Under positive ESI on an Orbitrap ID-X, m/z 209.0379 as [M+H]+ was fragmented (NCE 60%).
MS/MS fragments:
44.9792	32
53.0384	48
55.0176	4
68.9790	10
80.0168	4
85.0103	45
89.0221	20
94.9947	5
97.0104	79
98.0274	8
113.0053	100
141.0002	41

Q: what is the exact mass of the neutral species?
208.0306
What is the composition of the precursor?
C9H9N2O2S+
Write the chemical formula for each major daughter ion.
141.0002 C6H5O2S+, 113.0053 C5H5OS+, 97.0104 C5H5S+, 94.9947 C5H3S+, 85.0103 C4H5S+
Suggest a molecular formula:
C9H8N2O2S
Resolved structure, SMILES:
C(=O)(O)c1ccc(Cn2cccn2)s1
